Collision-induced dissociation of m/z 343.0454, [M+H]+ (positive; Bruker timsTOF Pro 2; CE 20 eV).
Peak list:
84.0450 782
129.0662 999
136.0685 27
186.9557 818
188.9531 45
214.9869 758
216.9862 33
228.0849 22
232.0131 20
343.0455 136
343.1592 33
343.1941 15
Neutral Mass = 342.0379
Precursor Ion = C14H17BrFN2O2+
Fragments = 214.9869 C9H9BrF+; 186.9557 C7H5BrF+; 129.0662 C5H9N2O2+; 84.0450 C4H6NO+
Formula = C14H16BrFN2O2
Rdbe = 7
Groups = amide, lactam, benzene ring, aryl fluoride, aryl bromide
Smiles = CCC(NC(=O)C1CCC(=O)N1)c1cc(F)cc(Br)c1
